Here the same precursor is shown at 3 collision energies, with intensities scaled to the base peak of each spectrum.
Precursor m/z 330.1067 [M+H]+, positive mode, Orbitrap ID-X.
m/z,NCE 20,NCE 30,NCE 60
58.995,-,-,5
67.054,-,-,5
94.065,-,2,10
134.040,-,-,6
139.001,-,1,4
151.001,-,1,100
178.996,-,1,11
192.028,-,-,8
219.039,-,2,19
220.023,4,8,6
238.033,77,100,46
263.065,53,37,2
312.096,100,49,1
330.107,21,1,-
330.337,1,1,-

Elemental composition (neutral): C17H16FN3OS
Connectivity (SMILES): Cc1nc(C(=O)NCCn2cccc2)c(-c2ccc(F)cc2)s1
Title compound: 5-(4-fluorophenyl)-2-methyl-N-[2-(1H-pyrrol-1-yl)ethyl]-1,3-thiazole-4-carboxamide
